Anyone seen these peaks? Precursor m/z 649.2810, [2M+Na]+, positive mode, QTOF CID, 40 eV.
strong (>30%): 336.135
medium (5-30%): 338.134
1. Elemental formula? C14H23N3O3S
